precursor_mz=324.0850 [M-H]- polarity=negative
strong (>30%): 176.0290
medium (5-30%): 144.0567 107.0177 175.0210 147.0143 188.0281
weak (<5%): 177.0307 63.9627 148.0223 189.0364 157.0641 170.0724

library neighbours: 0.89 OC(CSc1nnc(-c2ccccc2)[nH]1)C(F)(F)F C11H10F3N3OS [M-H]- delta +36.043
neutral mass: 325.0919
candidate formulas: C8H18F3N3O5S (+1.1 ppm), C14H19N3O2S2 (+1.3 ppm), C12H16N5O4P (-5.3 ppm), C10H19N3O7S (-6.4 ppm); 64 CHNOPSFCl formulas within 10 ppm
formula: C14H19N3O2S2
fragments: 188.0281 C9H6N3S-, 176.0290 C8H6N3S-, 144.0567 C8H6N3-, 107.0177 C3H7O2S-, 63.9627 O2S-
smiles: CC(C)S(=O)(=O)CCCSc1nnc(-c2ccccc2)[nH]1
name: 3-phenyl-5-{[3-(propane-2-sulfonyl)propyl]sulfanyl}-4H-1,2,4-triazole
instrument: Bruker timsTOF Pro 2
collision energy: 40 eV
ccs: 173.1
